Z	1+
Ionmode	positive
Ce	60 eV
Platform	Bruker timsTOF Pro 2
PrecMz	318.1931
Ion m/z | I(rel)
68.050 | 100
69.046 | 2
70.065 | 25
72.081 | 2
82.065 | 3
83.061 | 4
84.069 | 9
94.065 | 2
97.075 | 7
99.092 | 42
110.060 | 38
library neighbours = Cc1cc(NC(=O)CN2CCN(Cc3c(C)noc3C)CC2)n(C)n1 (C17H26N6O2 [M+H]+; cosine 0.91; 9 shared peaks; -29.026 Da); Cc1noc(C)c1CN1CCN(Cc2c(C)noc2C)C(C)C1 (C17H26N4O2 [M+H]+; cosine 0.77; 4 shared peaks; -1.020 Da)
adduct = [M+H]+
candidate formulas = C16H23N5O2 (+2.0 ppm), C14H28N3O3P (-3.2 ppm), C10H25F2N5O4 (-5.2 ppm); 15 CHNOPSFCl formulas within 10 ppm
formula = C16H23N5O2
fragments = 110.060 C6H8NO+, 99.092 C5H11N2+, 68.050 C4H6N+
groups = tertiary amine; piperazine
smiles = C1CN(Cc2nnc(C3CC3)o2)CCN1Cc1c(C)noc1C
name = 1-[(5-cyclopropyl-1,3,4-oxadiazol-2-yl)methyl]-4-[(3,5-dimethyl-1,2-oxazol-4-yl)methyl]piperazine
